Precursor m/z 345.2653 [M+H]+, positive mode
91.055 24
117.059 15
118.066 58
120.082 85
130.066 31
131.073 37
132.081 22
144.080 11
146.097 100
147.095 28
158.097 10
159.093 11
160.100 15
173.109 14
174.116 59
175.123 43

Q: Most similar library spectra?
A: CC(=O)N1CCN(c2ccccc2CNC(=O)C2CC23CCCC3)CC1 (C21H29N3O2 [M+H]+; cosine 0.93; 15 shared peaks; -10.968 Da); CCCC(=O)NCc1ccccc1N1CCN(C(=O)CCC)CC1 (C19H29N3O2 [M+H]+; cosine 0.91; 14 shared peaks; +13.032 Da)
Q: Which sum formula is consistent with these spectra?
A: C20H32N4O
Q: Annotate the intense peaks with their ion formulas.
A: 175.123 C11H15N2+, 174.116 C11H14N2+, 146.097 C10H12N+, 131.073 C9H9N+, 130.066 C9H8N+, 120.082 C8H10N+, 118.066 C8H8N+, 91.055 C7H7+
Q: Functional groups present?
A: amide, secondary amine, tertiary amine, aniline nitrogen, benzene ring, piperidine, piperazine
Q: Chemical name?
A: 1-{4-[2-({[(1-methylpiperidin-3-yl)methyl]amino}methyl)phenyl]piperazin-1-yl}ethan-1-one
Q: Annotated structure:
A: CC(=O)N1CCN(c2ccccc2CNCC2CCCN(C)C2)CC1
Q: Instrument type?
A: Bruker timsTOF Pro 2
Q: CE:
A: 60 eV
Q: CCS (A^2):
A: 177.5
